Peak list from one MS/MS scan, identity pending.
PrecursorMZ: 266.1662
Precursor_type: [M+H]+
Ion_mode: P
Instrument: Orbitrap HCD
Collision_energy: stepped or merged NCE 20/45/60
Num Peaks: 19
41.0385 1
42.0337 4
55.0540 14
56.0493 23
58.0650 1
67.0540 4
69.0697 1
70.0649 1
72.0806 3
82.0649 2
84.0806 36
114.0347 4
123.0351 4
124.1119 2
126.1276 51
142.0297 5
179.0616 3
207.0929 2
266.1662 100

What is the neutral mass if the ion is [M+H]+? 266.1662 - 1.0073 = 265.1589 Da.
Candidate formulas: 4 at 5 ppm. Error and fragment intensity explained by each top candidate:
C14H20FN3O -0.4 ppm, 97%
C16H24ClN -3.0 ppm, 90%
C17H19N3 +3.9 ppm, 89%
C11H21F2N3O2 -4.8 ppm, 89%
Second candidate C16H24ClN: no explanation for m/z 123.0351. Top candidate C14H20FN3O: C6H4FN2+.
We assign C14H20FN3O, which fits the MS/MS peaks best (-0.4 ppm; RDBE = 6).
Assign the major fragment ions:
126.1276 C8H16N+, loss of C6H5FN2O
123.0351 C6H4FN2+, loss of C8H17NO
84.0806 C5H10N+, loss of C9H11FN2O; tetrahydropyridinium (piperidine type)
67.0540 C5H7+, loss of C9H14FN3O
56.0493 C3H6N+, loss of C11H15FN2O
55.0540 C4H7+, loss of C10H14FN3O
42.0337 C2H4N+, loss of C12H17FN2O
Fragment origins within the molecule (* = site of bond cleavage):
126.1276 *C1CCN(C(C)C)CC1
56.0493 *N(*)C(C)C
The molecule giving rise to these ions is CC(C)N1CCC(NC(=O)c2ccc(F)cn2)CC1 (C14H20FN3O).
